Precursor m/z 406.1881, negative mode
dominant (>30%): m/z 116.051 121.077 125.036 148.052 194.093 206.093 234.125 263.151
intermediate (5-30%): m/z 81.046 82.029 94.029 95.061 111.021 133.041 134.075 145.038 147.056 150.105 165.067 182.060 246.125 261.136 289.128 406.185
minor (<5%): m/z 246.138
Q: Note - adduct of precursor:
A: [M-H]-
Q: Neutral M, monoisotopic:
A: 407.1957
Q: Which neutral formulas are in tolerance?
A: C19H29ClF3N3O (+0.6 ppm), C22H25N5O3 (-0.9 ppm), C13H27FN9O3P (-1.2 ppm), C13H31ClFN5O6 (+1.7 ppm), C16H27F2N5O5 (-6.5 ppm); 89 CHNOPSFCl formulas within 10 ppm
Q: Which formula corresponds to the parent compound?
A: C22H25N5O3
Q: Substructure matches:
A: amide, nitrile, benzene ring, piperidine, morpholine, pyrazole
Q: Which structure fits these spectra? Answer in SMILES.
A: Cc1cc(C#N)ccc1C(=O)N1CCCC(c2n[nH]cc2C(=O)N2CCOCC2)C1
Q: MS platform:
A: Bruker timsTOF Pro 2
Q: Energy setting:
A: 60 eV
Q: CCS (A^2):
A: 209.4
